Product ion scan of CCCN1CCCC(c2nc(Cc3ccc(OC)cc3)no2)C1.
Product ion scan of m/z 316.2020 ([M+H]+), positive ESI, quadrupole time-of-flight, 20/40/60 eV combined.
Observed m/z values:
strong (>30%): 316.2027 [C18H26N3O2+] 121.0658 [C8H9O+]
medium (5-30%): 91.0551 [C7H7+] 77.0396 [C6H5+] 210.1610 [C11H20N3O+]
weak (<5%): 78.0474 [C6H6+] 126.1286 [C8H16N+] 154.1235
